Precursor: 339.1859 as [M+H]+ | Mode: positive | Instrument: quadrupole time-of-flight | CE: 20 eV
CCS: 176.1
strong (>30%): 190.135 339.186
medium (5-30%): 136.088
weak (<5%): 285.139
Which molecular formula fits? C16H26N4O2S
Assign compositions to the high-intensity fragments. 190.135 C11H16N3+, 136.088 C7H10N3+
Propose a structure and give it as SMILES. S(C)(=O)(=O)N(C1CCC1)C1CCCN(c2nccc(C)n2)CC1
